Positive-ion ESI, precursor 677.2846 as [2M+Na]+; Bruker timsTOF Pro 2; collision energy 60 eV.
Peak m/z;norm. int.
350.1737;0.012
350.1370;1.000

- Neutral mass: 327.1471
- What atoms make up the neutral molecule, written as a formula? C19H21NO4
